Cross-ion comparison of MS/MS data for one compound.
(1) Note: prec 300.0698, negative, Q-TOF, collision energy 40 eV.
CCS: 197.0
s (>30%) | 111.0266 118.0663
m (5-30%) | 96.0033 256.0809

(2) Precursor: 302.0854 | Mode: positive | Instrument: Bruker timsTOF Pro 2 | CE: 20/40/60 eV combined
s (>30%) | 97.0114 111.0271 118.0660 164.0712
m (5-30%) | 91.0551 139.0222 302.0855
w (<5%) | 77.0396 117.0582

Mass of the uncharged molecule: 301.0771 from 300.0698 as [M-H]-, 301.0781 from 302.0854 as [M+H]+.
Formula: C16H15NO3S
Fragments: from the [M-H]- precursor, 256.0809 C15H14NOS-, 118.0663 C8H8N-, 111.0266 C6H7S-, 96.0033 C5H4S-
Smiles: O=C(O)C1CN(C(=O)CCc2ccsc2)c2ccccc21
